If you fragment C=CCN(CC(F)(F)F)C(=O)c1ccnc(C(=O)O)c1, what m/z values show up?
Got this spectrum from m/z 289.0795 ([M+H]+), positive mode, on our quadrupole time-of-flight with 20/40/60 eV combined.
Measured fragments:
strong (>30%): 243.075 [C11H10F3N2O+]
medium (5-30%): 76.019 104.014 [C6H2NO+] 166.048 [C6H7F3NO+] 261.085 [C11H12F3N2O2+] 271.070 [C12H10F3N2O2+] 289.080 [C12H12F3N2O3+]
weak (<5%): 91.055 110.022 [C3H3F3N+] 116.050 117.058 118.065 138.053 [C5H7F3N+] 146.042
